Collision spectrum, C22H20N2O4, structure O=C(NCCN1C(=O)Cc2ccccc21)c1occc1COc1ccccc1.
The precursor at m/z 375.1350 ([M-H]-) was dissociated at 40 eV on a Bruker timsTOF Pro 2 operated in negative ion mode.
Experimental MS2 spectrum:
["93.035","100" / "116.050","2" / "122.025","6" / "131.037","2" / "132.045","33" / "158.061","3" / "173.060","2" / "281.093","2"]
Ion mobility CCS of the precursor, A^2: 191.9
